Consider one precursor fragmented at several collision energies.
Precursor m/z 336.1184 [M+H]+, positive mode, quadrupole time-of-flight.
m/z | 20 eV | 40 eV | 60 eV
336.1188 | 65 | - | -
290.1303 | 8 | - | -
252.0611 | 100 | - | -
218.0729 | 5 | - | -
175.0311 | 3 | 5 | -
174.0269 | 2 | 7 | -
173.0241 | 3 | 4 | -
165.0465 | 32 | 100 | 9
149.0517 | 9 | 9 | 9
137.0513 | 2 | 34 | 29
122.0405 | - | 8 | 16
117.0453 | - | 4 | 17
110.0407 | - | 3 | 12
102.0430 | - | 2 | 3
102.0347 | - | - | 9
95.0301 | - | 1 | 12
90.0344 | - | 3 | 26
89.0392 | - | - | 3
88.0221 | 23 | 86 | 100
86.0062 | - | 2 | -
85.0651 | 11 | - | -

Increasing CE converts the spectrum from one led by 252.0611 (C11H11FN3OS+) to one led by 88.0221 (C3H6NS+).
Q: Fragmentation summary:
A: 252.0611 C11H11FN3OS+; 165.0465 C8H6FN2O+; 137.0513 C7H6FN2+; 95.0301 C6H4F+; 88.0221 C3H6NS+; 85.0651 C5H9O+
Q: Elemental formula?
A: C16H18FN3O2S
Q: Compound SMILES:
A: CC(C)(C)C(=O)N1CSCC1c1nc(-c2ccccc2F)no1
